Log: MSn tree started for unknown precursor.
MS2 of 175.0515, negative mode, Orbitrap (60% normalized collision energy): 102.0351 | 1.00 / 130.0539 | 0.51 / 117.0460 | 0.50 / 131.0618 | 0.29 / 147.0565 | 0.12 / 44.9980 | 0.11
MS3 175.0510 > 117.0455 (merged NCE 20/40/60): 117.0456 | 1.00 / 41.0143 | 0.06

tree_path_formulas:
C9H7N2O2- -(C2H2O2)-> C7H5N2-
{"adduct": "[M-H]-", "formula": "C9H8N2O2", "smiles": "c1ccc2c(c1)ncn2CC(=O)O"}
